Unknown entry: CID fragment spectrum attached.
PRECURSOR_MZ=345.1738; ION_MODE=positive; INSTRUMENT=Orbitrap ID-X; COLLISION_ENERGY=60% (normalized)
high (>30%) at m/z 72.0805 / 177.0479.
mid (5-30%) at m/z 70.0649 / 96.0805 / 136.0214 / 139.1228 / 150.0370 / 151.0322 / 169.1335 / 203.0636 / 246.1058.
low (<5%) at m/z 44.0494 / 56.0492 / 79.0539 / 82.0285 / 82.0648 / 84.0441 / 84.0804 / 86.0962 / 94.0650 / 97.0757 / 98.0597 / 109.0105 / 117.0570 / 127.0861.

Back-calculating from [M+H]+, 345.1738 - 1.0073 yields a neutral mass of 344.1665 Da.
Note: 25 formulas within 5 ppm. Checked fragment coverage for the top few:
C17H26ClFN2O2 -0.5 ppm, 92%
C10H20N10O4 -1.1 ppm, 93%
C18H24N4OS -1.6 ppm, 100%
C11H21FN10S +2.9 ppm, 94%
Anyone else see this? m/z 169.1335 fits C9H17N2O+ from C18H24N4OS but nothing from C11H21FN10S.
In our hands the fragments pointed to C18H24N4OS: -1.6 ppm, RDBE 9.
Identify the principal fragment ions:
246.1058 C13H16N3S+, loss of C5H9NO
203.0636 C11H11N2S+, loss of C7H14N2O
177.0479 C9H9N2S+, loss of C9H16N2O
151.0322 C7H7N2S+, loss of C11H18N2O
139.1228 C8H15N2+, loss of C10H10N2OS
136.0214 C7H6NS+, loss of C11H19N3O
96.0805 C6H10N+, loss of C12H15N3OS
72.0805 C4H10N+, loss of C14H15N3OS
70.0649 C4H8N+, loss of C14H17N3OS; pyrrolinium (proline/pyrrolidine immonium)
Observed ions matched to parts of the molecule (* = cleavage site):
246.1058 *CC(*)N1CCN(c2nc3ccccc3s2)CC1
203.0636 *CCN(CC*)c1nc2ccccc2s1
151.0322 *N(*)c1nc2ccccc2s1
136.0214 *c1nc2ccccc2s1
Match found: C18H24N4OS / CC(C)N1CCC(N2CCN(c3nc4ccccc4s3)CC2)C1=O
